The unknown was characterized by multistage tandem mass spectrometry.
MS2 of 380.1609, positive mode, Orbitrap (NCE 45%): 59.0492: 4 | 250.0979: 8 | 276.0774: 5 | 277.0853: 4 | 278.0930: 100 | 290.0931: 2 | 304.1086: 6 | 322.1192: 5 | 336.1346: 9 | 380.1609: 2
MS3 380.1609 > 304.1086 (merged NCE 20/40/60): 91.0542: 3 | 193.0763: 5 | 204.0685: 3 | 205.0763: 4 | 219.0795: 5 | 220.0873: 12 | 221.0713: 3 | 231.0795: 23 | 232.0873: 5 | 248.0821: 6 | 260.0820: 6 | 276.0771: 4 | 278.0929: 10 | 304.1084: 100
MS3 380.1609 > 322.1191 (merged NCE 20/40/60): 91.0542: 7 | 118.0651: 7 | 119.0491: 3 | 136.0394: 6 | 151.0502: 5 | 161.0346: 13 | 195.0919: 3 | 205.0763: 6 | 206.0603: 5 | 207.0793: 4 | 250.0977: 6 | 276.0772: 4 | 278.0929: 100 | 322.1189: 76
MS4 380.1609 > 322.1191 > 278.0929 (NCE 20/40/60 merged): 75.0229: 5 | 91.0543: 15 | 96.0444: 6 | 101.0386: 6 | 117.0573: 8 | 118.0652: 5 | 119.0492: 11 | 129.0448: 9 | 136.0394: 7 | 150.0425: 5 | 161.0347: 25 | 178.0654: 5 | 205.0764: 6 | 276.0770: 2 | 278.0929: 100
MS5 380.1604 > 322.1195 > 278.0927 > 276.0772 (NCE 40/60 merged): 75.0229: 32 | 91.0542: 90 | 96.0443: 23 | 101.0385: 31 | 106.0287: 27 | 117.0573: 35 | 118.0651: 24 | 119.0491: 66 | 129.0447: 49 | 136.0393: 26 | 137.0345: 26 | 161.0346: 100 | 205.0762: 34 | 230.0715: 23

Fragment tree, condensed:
C21H22N3O4+ -(C3H8O2)-> C18H14N3O2+
C21H22N3O4+ -(C3H6O)-> C18H16N3O3+ -(C2H4O)-> C16H12N3O2+ -(H2)-> C16H10N3O2+
Question: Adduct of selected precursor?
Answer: [M+H]+
Question: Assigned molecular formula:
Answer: C21H21N3O4
Question: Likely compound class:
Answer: Diazanaphthalenes / Benzodiazines
Question: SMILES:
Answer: C#Cc1cccc(Nc2ncnc3cc(OCCOC)c(OCCO)cc23)c1
